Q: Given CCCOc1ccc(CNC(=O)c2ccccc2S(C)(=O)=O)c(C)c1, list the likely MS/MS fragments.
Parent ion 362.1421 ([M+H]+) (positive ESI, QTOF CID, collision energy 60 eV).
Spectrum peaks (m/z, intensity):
183.011(24); 135.081(17); 121.065(100); 105.070(44); 103.054(14); 93.070(24); 91.054(38); 77.039(50)
